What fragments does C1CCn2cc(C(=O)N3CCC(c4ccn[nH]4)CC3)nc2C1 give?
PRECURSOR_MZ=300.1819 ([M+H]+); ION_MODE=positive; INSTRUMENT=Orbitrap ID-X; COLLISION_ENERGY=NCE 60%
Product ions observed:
167.0814 Th / 100; 149.0708 Th / 9; 125.0343 Th / 7; 121.0758 Th / 4
